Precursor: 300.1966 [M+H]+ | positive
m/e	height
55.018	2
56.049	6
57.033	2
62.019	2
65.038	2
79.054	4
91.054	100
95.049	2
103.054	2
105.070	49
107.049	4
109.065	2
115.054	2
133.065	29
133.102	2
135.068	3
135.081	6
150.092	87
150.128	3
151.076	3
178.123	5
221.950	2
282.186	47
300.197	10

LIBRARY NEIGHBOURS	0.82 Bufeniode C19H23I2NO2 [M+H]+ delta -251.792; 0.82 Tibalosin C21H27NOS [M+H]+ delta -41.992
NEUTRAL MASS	299.1885
CANDIDATE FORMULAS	C14H28F3NS (-0.4 ppm), C19H25NO2 (+2.7 ppm), C9H26FN7OS (-3.5 ppm), C9H23F2N7O2 (+4.0 ppm); 9 CHNOPSFCl formulas within 5 ppm
FORMULA	C19H25NO2
CLASS	Phenylpropanes
GROUPS	phenol; alcohol; secondary amine; benzene ring
SMILES	CC(CCc1ccccc1)NC(C)C(O)c1ccc(O)cc1
NAME	Lopac-N-153
INSTRUMENT	Orbitrap ID-X
COLLISION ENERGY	NCE 20/30/60 merged
